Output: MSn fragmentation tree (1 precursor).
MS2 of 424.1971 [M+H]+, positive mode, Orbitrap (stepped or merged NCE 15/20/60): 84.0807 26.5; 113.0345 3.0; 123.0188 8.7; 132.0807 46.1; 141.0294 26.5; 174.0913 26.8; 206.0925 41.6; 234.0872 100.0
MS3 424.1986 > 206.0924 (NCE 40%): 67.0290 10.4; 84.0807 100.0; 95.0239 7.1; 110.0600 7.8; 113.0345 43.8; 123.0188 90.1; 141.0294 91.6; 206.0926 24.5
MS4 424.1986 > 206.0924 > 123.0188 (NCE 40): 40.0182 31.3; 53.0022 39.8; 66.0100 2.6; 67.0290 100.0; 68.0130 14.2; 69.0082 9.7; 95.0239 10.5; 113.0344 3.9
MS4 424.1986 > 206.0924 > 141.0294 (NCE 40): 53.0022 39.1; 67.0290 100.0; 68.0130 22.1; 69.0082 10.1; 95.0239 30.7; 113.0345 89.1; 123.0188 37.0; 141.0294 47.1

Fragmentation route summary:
C22H26N5O4+ -(C12H14N2O2)-> C10H12N3O2+ -(C5H9N)-> C5H3N2O2+
What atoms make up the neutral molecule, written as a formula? C22H25N5O4
Tentative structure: O=C(C)N1CCC(NC(=O)C2CCCCN2C(=O)c2ccc(=O)[nH]n2)c2ccccc21
